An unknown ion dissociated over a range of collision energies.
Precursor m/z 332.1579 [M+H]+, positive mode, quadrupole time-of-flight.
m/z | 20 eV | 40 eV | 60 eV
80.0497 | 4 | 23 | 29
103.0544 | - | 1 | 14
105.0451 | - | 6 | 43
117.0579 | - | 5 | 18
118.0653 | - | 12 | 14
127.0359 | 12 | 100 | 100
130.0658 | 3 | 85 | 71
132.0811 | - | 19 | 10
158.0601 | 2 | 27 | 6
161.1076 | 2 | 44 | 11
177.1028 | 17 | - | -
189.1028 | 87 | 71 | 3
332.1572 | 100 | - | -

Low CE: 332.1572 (C18H20F2N3O+) most intense. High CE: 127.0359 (C7H5F2+) most intense.
Fragment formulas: 189.1028 C11H13N2O+; 177.1028 C10H13N2O+; 161.1076 C10H13N2+; 158.0601 C10H8NO+; 132.0811 C9H10N+; 127.0359 C7H5F2+; 118.0653 C8H8N+; 117.0579 C8H7N+
Q: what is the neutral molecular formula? C18H19F2N3O
Inferred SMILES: CN1C(=O)CC(CNCc2cccc(F)c2F)C1c1ccncc1
Which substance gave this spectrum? (4S,5R)-4-({[(2,3-difluorophenyl)methyl]amino}methyl)-1-methyl-5-(pyridin-4-yl)pyrrolidin-2-one
